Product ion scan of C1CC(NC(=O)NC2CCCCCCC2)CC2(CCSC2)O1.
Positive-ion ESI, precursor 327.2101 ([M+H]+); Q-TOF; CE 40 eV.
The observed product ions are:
# tall (30-100%)
74.060,93.070,97.012,105.071,139.059,157.069,171.150,174.096
Collision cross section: 184.3
